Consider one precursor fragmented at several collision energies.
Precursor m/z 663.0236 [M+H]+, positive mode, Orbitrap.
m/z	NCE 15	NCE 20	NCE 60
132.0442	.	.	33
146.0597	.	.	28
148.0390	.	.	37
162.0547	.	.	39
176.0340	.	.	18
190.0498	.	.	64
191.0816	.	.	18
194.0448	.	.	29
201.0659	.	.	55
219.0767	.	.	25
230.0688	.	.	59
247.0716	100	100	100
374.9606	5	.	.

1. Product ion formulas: 247.0716 C12H11N2O4+; 219.0767 C11H11N2O3+; 201.0659 C11H9N2O2+; 194.0448 C9H8NO4+; 191.0816 C10H11N2O2+; 176.0340 C9H6NO3+
2. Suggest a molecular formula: C27H22N2O10S4
3. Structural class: Diphenylethers
4. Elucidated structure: COc1ccc(C(=O)OC2C=COC=C3C2N2C(=O)C4SSSSC2(C(=O)N4C)C3O)cc1Oc1cc(C=O)ccc1O
5. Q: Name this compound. Secoemestrin C
6. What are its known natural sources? Aspergillus foveolatus
